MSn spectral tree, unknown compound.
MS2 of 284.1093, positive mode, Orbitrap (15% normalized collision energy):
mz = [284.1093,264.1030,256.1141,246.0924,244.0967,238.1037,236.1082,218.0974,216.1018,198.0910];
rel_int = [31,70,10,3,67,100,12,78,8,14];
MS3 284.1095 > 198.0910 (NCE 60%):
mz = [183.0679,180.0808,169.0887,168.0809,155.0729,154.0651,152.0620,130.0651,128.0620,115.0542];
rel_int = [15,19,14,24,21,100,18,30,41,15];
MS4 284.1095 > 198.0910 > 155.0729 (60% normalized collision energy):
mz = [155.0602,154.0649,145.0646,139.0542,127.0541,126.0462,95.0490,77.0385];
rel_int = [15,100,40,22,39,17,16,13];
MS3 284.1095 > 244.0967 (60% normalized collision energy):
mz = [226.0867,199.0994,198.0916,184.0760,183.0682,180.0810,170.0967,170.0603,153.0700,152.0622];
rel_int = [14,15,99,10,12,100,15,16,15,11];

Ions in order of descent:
C14H16F2NO3+ -(CH4F2O2)-> C13H12NO+ -(C2H3O)-> C11H9N+
C14H16F2NO3+ -(F2H2)-> C14H14NO3+
ADDUCT: [M+H]+
FORMULA: C14H15F2NO3
SMILES: CC(F)(F)C1(C(=O)Nc2cccc(CC(=O)O)c2)CC1
